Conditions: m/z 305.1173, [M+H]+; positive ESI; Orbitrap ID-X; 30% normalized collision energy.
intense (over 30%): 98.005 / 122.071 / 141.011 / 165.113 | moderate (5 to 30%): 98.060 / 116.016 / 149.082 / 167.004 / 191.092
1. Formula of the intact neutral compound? C13H16N6OS
2. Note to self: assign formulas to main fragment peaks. 191.092 C9H11N4O+, 165.113 C8H13N4+, 149.082 C7H9N4+, 141.011 C5H5N2OS+, 122.071 C6H8N3+, 98.060 C5H8NO+, 98.005 C4H4NS+
3. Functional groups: urea; piperazine; thiazole; pyrimidine
4. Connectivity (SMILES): O=C(NCc1nccs1)N1CCN(c2ncccn2)CC1
